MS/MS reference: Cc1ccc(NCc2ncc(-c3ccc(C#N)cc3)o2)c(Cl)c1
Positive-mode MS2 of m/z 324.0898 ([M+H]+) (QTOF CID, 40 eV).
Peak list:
abundant [over 30%]: 128.0505. less abundant [5 to 30%]: 183.0558,154.0426. low abundance [up to 5%]: 130.0304,101.0394.
CCS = 184.4
